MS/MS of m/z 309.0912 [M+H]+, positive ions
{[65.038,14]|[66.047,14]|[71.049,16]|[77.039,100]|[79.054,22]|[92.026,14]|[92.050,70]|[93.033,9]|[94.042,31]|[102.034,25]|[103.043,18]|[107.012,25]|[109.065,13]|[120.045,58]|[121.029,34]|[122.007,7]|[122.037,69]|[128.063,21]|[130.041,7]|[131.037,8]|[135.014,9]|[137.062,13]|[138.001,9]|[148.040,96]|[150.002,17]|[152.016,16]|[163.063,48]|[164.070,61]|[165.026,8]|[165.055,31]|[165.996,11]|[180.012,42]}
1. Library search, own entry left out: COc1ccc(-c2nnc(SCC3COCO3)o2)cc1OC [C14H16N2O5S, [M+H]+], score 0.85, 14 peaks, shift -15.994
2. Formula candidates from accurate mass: C9H19F3N2O2S2 (-0.3 ppm), C14H16N2O4S (+2.7 ppm), C14H13FN2O5 (+10.0 ppm); 66 CHNOPSFCl formulas within 10 ppm
3. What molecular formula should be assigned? C14H16N2O4S
4. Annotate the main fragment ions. 122.037 C7H6O2+, 121.029 C7H5O2+, 109.065 C7H9O+, 94.042 C6H6O+, 92.026 C6H4O+, 79.054 C6H7+, 77.039 C6H5+, 71.049 C4H7O+
5. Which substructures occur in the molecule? methoxy, thioether, benzene ring
6. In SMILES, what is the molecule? O(C)c1ccc(-c2nnc(SC3CCOC3)o2)cc1OC
7. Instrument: Bruker timsTOF Pro 2
8. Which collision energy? 60 eV
9. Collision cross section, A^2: 172.6
